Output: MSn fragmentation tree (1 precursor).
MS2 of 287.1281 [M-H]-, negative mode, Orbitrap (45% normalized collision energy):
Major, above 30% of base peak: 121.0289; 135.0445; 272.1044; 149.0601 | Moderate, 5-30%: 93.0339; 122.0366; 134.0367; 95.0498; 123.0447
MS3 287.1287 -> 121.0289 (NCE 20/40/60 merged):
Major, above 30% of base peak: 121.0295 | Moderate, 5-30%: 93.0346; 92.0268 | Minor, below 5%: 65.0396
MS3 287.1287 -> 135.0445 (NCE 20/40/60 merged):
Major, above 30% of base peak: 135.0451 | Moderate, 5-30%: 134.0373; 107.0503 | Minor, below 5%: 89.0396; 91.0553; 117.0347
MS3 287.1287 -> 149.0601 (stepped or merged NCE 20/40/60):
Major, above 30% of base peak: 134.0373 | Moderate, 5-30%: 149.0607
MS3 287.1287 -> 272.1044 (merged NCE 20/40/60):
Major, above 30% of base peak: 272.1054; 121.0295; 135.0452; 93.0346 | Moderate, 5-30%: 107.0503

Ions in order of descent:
C17H19O4- -(C10H14O2)-> C7H5O2-
C17H19O4- -(C9H12O2)-> C8H7O2-
C17H19O4- -(C8H10O2)-> C9H9O2-
C17H19O4- -(CH3)-> C16H16O4-
- Deduce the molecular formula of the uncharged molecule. C17H20O4
- Which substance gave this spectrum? (R)-3-(3-(3,4-DIMETHOXYPHENYL)-1-HYDROXYPROPYL)PHENOL
- Annotated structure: COc1ccc(CCC(O)c2cccc(O)c2)cc1OC
